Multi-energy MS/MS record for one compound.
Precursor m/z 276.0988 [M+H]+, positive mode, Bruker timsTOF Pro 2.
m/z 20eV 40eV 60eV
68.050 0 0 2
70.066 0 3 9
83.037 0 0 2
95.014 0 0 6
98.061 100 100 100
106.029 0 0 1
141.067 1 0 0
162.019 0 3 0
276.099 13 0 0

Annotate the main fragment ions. 98.061 C5H8NO+. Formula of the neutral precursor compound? C13H13N3O4. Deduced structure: CN1CC(NC(=O)c2cc(-c3ccco3)on2)CC1=O. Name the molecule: 5-(furan-2-yl)-N-(1-methyl-5-oxopyrrolidin-3-yl)-1,2-oxazole-3-carboxamide.
